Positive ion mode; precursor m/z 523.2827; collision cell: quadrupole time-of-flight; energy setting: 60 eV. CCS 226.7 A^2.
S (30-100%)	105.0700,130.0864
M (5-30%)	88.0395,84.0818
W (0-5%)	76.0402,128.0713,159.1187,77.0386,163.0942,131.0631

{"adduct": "[2M+H]+", "formula": "C15H19NO3", "precursor_ion": "C30H39N2O6+", "groups": "carboxylic acid, amide, benzene ring", "smiles": "Cc1ccc(CC(=O)N(CC(=O)O)C2CCC2)cc1"}
